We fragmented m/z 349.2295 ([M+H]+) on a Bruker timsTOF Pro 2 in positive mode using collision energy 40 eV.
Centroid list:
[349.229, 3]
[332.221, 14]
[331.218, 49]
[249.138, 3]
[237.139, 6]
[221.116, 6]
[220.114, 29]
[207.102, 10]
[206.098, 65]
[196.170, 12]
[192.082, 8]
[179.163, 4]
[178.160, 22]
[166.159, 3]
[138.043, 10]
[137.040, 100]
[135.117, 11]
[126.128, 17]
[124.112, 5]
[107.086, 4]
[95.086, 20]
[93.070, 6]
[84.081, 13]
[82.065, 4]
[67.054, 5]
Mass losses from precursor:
H2O (water) to 331.218
What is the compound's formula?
C20H29FN2O2
Top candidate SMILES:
Cc1cccc(C(=O)NC2CCN(CC3(O)CCCCC3)CC2)c1F
Any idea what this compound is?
2-fluoro-N-{1-[(1-hydroxycyclohexyl)methyl]piperidin-4-yl}-3-methylbenzamide
